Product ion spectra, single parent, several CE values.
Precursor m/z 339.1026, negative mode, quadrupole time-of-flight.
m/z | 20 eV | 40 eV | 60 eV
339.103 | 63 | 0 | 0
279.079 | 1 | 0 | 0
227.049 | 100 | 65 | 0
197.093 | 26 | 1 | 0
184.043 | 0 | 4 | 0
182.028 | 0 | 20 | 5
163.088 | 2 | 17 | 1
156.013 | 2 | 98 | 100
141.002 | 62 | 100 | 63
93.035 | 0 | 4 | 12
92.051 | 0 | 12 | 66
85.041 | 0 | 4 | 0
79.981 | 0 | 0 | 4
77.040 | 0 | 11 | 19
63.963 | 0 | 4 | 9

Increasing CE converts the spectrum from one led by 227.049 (C9H11N2O3S-) to one led by 156.013 (C6H6NO2S-).
1. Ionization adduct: [M-H]-
2. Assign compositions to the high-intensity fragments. 227.049 C9H11N2O3S-, 197.093 C9H13N2O3-, 182.028 C8H8NO2S-, 163.088 C9H11N2O-, 156.013 C6H6NO2S-, 141.002 C6H5O2S-, 93.035 C6H5O-, 92.051 C6H6N-
3. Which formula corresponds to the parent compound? C15H20N2O5S
4. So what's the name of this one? 3-(2-benzenesulfonamidopropanamido)-3-cyclopropylpropanoic acid
5. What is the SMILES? CC(NS(=O)(=O)c1ccccc1)C(=O)NC(CC(=O)O)C1CC1
